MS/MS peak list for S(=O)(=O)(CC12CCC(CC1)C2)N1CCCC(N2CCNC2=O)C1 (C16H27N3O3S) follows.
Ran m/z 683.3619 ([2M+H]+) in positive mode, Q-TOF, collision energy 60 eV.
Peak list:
84.081 = 4 (C5H10N+)
109.102 = 38 (C8H13+)
165.091 = 3
168.114 = 12 (C8H14N3O+)
170.130 = 4 (C8H16N3O+)
192.176 = 13
198.070 = 29 (C8H12N3OS+)
278.224 = 100
